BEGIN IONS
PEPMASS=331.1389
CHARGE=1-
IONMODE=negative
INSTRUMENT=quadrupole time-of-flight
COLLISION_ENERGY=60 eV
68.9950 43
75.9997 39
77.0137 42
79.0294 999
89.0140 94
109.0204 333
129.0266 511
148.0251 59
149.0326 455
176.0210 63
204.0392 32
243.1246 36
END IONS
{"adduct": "[M-H]-", "fragments": "176.0210 C6H3F3N2O-, 149.0326 C5H4F3N2-, 148.0251 C5H3F3N2-, 129.0266 C5H3F2N2-, 109.0204 C5H2FN2-, 89.0140 C5HN2-, 79.0294 C4H3N2-, 68.9950 CF3-", "formula": "C14H19F3N4O2", "rdbe": "6", "groups": "amide, pyrazole, trifluoromethyl", "smiles": "Cc1c(C(F)(F)F)n[nH]c1C(=O)N1CCCC(CC(N)=O)CC1"}
